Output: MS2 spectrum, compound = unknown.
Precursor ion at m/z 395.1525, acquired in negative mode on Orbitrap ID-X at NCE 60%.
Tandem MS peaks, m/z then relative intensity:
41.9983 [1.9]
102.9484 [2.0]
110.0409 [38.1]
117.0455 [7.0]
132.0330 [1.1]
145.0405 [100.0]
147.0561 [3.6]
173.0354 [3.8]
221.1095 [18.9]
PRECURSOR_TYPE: [M-H]-. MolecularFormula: C21H21FN4O3. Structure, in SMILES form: O=C(Nc1cccc(F)c1)C1CCN(C(=O)Cn2c(=O)[nH]c3ccccc32)CC1.
